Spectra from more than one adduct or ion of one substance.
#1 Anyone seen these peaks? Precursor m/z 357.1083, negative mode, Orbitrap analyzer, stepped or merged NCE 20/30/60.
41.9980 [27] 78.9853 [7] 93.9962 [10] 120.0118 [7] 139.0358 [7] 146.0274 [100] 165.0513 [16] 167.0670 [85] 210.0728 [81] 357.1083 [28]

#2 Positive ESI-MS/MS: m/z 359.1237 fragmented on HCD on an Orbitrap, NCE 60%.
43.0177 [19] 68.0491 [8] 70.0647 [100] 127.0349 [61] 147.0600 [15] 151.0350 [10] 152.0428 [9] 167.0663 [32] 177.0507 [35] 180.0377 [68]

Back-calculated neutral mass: 358.1156 from 357.1083 as [M-H]-; 358.1164 from 359.1237 as [M+H]+.
{"formula": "C16H20F2N2O3S", "fragments": "from the [M+H]+ precursor, 180.0377 C10H6F2O+; 167.0663 C10H9F2+; 127.0349 C7H5F2+; 70.0647 C4H8N+; 43.0177 C2H3O+", "smiles": "CC1(c2ccc(F)c(F)c2)CC1C(=O)NC1CC(NS(C)(=O)=O)C1"}
